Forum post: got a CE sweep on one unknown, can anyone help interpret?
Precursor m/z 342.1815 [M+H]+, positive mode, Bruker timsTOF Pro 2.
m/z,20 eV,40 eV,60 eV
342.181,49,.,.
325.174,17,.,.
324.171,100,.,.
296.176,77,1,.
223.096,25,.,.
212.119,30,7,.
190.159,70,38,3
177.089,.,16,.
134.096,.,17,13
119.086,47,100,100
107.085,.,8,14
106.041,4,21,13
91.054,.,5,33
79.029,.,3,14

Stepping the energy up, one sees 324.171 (C19H22N3O2+) lose its lead to 119.086 (C9H11+).
1. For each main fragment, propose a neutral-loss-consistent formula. 324.171 C19H22N3O2+; 296.176 C18H22N3O+; 223.096 C10H13N3O3+; 212.119 C13H14N3+; 190.159 C13H20N+; 134.096 C9H12N+; 119.086 C9H11+; 107.085 C8H11+
2. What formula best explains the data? C19H23N3O3
3. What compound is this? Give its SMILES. Cc1cccc(C)c1CN(CC(C)C)C(=O)c1cnc(C(=O)O)cn1
